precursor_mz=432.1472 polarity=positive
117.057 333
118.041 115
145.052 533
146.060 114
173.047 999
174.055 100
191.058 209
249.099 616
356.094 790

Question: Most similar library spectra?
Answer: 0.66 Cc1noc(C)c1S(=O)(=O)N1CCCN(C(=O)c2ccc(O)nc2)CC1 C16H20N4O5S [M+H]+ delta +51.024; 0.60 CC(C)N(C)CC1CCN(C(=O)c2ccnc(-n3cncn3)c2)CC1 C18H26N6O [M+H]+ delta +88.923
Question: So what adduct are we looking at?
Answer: [M+H]+
Question: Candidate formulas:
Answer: C22H25NO6S (-0.8 ppm), C18H22ClN9S (-1.9 ppm), C10H20ClF6N9O (+3.6 ppm), C18H27ClFN5S2 (+4.4 ppm), C14H23F6NO7 (+4.8 ppm); 97 CHNOPSFCl formulas within 5 ppm
Question: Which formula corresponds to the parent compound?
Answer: C22H25NO6S
Question: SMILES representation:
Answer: COCCOC(=O)c1c(C)oc2ccc(NS(=O)(=O)c3c(C)cc(C)cc3C)cc12
Question: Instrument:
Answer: Orbitrap ID-X, MSn scans merged into one pseudo-MS2
Question: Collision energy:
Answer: merged NCE 15/20/40/60
